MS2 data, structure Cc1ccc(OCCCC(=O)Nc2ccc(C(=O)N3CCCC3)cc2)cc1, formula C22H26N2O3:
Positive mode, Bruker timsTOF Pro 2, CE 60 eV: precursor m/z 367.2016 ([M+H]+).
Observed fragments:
intense: 92.050 [C6H6N+] 120.045 [C7H6NO+] 160.040 [C9H6NO2+] 161.108 [C10H13N2+]
moderate: 91.055 [C7H7+] 98.061 [C5H8NO+] 119.037 [C7H5NO+] 121.065 [C8H9O+] 146.024 [C8H4NO2+] 146.097 [C10H12N+] 190.110 [C11H14N2O+] 231.113 [C13H15N2O2+]
faint: 65.039 [C5H5+] 118.042 [C8H6O+] 118.065 [C8H8N+] 121.029 131.073 [C9H9N+] 131.086 [C10H11+] 132.045 [C8H6NO+] 162.053
